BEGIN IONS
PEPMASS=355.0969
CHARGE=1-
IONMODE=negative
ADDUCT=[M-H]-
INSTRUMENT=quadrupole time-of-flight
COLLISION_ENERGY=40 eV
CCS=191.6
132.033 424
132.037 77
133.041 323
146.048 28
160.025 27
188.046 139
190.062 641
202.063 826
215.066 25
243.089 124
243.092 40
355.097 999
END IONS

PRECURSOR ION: C18H16ClN4O2-
FRAGMENTS: 243.089 C12H11N4O2-, 202.063 C10H8N3O2-, 190.062 C9H8N3O2-, 188.046 C9H6N3O2-, 133.041 C7H5N2O-
FORMULA: C18H17ClN4O2
GROUPS: amide, secondary amine, benzene ring, piperazine, imidazole, aryl chloride
SMILES: O=C(c1ccc2[nH]c(=O)[nH]c2c1)N1CCNC(c2ccccc2Cl)C1
NAME: 5-[3-(2-chlorophenyl)piperazine-1-carbonyl]-2,3-dihydro-1H-1,3-benzodiazol-2-one
